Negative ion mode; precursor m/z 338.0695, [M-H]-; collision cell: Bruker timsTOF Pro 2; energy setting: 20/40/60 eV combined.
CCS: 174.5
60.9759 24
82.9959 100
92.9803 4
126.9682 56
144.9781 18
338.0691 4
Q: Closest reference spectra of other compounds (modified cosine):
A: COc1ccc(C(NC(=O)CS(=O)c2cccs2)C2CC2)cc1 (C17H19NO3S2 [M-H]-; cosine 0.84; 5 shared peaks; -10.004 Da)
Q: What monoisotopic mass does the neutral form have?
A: 339.0763
Q: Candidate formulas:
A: C8H20ClF2N5OS2 (+0.6 ppm), C16H18FNO2S2 (+1.4 ppm), C12H19Cl2N3O4 (+4.5 ppm), C19H17NOS2 (+4.8 ppm), C11H18F5NOS2 (+5.2 ppm); 86 CHNOPSFCl formulas within 10 ppm
Q: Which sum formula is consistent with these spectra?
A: C16H18FNO2S2
Q: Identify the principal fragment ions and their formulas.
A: 144.9781 C5H5OS2-; 126.9682 C5H3S2-; 82.9959 C4H3S-; 60.9759 CHOS-
Q: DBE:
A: 8
Q: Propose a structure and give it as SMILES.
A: CC(C)C(NC(=O)CS(=O)c1cccs1)c1ccc(F)cc1
Q: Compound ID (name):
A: N-[1-(4-fluorophenyl)-2-methylpropyl]-2-(thiophene-2-sulfinyl)acetamide
